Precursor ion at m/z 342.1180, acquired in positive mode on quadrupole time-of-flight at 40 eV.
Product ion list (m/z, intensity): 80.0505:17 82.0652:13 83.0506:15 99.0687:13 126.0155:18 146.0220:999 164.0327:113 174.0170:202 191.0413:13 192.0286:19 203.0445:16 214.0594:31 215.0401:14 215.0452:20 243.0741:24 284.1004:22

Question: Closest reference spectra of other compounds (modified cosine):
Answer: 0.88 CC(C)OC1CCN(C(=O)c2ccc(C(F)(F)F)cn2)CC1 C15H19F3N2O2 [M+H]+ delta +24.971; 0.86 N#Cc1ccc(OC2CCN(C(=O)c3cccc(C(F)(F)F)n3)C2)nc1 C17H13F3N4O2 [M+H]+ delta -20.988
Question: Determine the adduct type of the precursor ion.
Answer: [M+H]+
Question: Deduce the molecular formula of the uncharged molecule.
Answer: C14H14F3N5O2
Question: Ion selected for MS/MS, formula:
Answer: C14H15F3N5O2+
Question: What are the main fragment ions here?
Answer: 174.0170 C7H3F3NO+; 146.0220 C6H3F3N+
Question: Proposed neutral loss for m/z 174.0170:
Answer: C7H12N4O
Question: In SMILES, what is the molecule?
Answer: O=C(c1ccc(C(F)(F)F)cn1)N1CCC(O)(Cn2ccnn2)C1
